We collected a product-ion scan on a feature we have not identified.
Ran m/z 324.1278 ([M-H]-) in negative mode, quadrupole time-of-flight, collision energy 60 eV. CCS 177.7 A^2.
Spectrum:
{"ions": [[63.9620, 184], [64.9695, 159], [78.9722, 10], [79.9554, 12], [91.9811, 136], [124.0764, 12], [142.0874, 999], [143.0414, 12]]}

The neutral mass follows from [M-H]- as 324.1278 + 1.0073 = 325.1351 Da.
Mass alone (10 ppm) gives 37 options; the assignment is C16H23NO4S, error +0.9 ppm, RDBE 6.
Subformula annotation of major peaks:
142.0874 C7H12NO2-, loss of C9H10O2S
91.9811 CH2NO2S-, loss of C15H20O2
64.9695 HO2S-, loss of C16H21NO2
63.9620 O2S-, loss of C16H22NO2
Cleaved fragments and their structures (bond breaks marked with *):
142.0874 *N1CCCC(CC(=O)O)C1
Answer: 2-{1-[(4-ethylphenyl)methanesulfonyl]piperidin-3-yl}acetic acid; C16H23NO4S; CCc1ccc(CS(=O)(=O)N2CCCC(CC(=O)O)C2)cc1
